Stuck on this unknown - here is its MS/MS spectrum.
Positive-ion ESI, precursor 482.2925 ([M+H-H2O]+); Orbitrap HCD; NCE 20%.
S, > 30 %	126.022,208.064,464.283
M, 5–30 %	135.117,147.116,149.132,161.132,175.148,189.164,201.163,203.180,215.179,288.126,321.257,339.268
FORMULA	C26H45NO6S
GROUPS	amide, alcohol, sulfonic acid, steroid-type tetracycle
SMILES	CC(CCC(=O)NCCS(=O)(=O)O)C1CCC2C3C(O)CC4CC(O)CCC4(C)C3CCC12C
MAIN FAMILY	Hominidae
